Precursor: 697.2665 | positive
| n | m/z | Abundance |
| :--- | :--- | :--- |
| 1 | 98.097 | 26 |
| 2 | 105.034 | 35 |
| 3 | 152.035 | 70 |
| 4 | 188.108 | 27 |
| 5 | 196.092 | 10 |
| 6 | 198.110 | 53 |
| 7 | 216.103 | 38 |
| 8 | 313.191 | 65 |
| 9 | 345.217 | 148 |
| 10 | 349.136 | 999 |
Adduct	[2M+H]+
Formula	C18H18F2N2O3
Precursor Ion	C36H37F4N4O6+
Fragments	349.136 C18H19F2N2O3+; 152.035 C7H6NO3+
Name	5-[4-(2,6-difluorophenyl)piperidine-1-carbonyl]-4-methoxy-1,2-dihydropyridin-2-one
Smiles	COc1cc(=O)[nH]cc1C(=O)N1CCC(c2c(F)cccc2F)CC1
Instrument	Bruker timsTOF Pro 2
Collision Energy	20/40/60 eV combined
Ccs	273.7
